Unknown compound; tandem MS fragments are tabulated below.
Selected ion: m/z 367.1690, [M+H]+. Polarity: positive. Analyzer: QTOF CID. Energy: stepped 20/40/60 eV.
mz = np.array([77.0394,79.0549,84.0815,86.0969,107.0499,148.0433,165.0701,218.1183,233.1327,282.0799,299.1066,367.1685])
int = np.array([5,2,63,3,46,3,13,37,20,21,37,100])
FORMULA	C18H26N2O4S
SMILES	O=C(Cc1cccc(O)c1)N1CCCC(S(=O)(=O)NC2CCCC2)C1
